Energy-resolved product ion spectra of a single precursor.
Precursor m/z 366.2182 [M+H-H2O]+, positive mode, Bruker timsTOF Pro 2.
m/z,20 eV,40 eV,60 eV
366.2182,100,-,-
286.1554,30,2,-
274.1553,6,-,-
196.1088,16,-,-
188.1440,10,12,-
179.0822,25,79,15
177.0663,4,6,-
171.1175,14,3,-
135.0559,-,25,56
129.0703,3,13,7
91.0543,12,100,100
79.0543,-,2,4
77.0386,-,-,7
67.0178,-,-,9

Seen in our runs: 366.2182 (C22H28N3O2+) tops the low-energy scan, 91.0543 (C7H7+) tops the high-energy scan.
Question: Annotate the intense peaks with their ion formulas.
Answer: 286.1554 C16H20N3O2+; 196.1088 C9H14N3O2+; 188.1440 C13H18N+; 179.0822 C9H11N2O2+; 171.1175 C13H15+; 135.0559 C7H7N2O+; 91.0543 C7H7+
Question: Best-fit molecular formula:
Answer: C22H29N3O3
Question: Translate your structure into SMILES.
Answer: c1(C(=O)N(Cc2ccccc2)CC2(O)CCCC2)n[nH]c2c1CC(C)OC2C
